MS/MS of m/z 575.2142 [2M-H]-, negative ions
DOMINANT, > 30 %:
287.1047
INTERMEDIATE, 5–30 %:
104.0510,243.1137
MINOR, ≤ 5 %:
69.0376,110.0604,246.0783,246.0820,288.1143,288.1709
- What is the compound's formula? C15H16N2O4
- Can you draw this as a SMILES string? Cc1noc(C)c1CC(=O)NCc1cccc(C(=O)O)c1
- Instrument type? Bruker timsTOF Pro 2
- Which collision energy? 40 eV
- CCS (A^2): 238.2
